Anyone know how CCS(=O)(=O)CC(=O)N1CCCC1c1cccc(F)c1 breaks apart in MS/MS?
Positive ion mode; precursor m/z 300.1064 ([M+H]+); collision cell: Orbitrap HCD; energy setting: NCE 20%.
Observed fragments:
[149.0760, 100] C10H10F+, [152.0375, 33] C4H10NO3S+, [164.0375, 21] C5H10NO3S+, [300.1064, 32] C14H19FNO3S+
